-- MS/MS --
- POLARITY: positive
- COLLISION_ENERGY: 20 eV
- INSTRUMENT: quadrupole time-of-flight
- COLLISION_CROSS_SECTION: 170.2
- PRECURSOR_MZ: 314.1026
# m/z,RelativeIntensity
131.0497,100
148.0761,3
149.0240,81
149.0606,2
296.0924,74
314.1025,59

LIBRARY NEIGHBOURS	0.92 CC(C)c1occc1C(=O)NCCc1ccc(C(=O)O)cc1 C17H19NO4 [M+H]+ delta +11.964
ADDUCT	[M+H]+
FORMULA	C17H15NO5
GROUPS	carboxylic acid, amide, benzene ring
SMILES	O=C(O)c1ccc(CCNC(=O)c2cccc3c2OCO3)cc1
